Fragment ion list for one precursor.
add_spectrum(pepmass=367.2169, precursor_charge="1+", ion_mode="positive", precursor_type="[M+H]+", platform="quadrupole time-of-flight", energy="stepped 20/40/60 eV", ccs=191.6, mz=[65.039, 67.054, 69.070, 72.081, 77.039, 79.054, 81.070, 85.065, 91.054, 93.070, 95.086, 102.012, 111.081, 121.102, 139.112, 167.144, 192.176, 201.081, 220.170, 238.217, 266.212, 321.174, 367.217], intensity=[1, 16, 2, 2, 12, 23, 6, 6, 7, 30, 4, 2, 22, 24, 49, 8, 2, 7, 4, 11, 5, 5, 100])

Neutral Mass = 366.2089
Formula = C18H30N4O2S
Rdbe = 6
Groups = amide, tertiary amine
Smiles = CCCN(CC(=O)Nc1nncs1)C1CC(OCC)C12CCCCC2
